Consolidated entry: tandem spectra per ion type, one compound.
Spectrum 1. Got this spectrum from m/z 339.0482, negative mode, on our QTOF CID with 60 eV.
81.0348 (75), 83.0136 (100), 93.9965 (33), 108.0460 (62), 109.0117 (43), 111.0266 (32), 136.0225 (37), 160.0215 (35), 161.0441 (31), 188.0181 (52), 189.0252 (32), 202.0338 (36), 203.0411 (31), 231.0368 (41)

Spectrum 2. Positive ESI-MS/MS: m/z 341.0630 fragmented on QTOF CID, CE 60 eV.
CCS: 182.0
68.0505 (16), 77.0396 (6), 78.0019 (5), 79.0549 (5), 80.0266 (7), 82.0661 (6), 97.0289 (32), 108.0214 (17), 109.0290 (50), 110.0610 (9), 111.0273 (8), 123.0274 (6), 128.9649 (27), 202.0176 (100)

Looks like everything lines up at 340.0555 from 339.0482 as [M-H]-, 340.0557 from 341.0630 as [M+H]+ neutral.
- Formula: C14H16N2O4S2
- Product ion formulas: from the [M+H]+ precursor, 202.0176 C7H8NO4S+, 110.0610 C6H8NO+, 109.0290 C6H5O2+, 108.0214 C6H4O2+, 68.0505 C4H6N+
- Any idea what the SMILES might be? c1cc2c(s1)CCN(C(=O)c1cc(S(=O)(=O)NC)oc1C)C2
